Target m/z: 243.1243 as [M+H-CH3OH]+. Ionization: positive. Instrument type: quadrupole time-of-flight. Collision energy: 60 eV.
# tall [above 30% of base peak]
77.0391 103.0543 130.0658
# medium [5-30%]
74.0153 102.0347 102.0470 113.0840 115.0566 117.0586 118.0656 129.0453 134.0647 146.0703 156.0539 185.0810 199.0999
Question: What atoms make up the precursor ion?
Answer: C13H15N4O+
Question: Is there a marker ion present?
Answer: 77.0391 = phenyl
Question: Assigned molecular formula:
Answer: C14H18N4O2
Question: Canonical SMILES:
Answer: COC(C)(C(=O)Nc1nc(C)n(C)n1)c1ccccc1
Question: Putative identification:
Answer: N-(1,5-dimethyl-1H-1,2,4-triazol-3-yl)-2-methoxy-2-phenylpropanamide
